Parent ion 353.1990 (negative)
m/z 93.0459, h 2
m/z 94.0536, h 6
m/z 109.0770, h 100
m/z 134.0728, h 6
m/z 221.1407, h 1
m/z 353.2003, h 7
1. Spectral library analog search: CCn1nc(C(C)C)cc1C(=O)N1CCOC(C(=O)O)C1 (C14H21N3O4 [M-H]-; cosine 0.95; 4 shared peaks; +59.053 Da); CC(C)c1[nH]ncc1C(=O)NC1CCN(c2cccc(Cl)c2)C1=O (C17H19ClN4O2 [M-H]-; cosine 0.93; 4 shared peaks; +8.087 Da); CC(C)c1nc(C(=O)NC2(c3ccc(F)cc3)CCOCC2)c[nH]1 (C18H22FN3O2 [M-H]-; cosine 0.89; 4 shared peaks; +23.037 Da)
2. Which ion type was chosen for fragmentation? [M-H]-
3. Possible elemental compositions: C12H28ClFN8O (+1.2 ppm), C17H27FN4O3 (-1.2 ppm), C20H26N4O2 (+2.0 ppm), C18H31N2O3P (-2.7 ppm), C16H22N10 (+9.6 ppm); 39 CHNOPSFCl formulas within 10 ppm
4. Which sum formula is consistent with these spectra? C20H26N4O2
5. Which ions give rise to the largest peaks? 134.0728 C7H8N3-, 109.0770 C6H9N2-, 94.0536 C5H6N2-
6. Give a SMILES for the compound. CC(C)c1[nH]ncc1C(=O)NC1CCN(C(=O)CCc2ccccc2)C1
7. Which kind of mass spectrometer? Bruker timsTOF Pro 2
8. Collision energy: 40 eV
9. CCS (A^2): 190.9
